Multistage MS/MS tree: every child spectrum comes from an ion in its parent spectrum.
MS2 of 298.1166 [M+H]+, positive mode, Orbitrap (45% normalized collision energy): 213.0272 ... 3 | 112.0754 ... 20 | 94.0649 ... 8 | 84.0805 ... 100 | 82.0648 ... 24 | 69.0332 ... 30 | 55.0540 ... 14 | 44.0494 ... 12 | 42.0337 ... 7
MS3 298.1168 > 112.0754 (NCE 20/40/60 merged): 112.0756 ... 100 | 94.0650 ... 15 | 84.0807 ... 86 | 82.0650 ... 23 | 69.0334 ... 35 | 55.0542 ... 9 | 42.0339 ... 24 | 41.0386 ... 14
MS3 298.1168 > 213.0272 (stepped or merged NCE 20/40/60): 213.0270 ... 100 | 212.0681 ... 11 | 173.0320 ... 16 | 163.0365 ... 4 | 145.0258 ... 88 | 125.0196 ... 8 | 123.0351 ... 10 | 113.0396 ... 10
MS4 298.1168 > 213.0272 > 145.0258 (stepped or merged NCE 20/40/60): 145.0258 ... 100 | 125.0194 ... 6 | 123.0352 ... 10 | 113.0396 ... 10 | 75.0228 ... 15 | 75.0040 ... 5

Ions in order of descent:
C14H15F3N3O+ -(C5H11N)-> C9H4F3N2O+ -(C2N2O)-> C7H4F3+
Empirical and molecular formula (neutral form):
C14H14F3N3O
Assigned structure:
CN1CCC(c2nc(-c3cccc(C(F)(F)F)c3)no2)C1
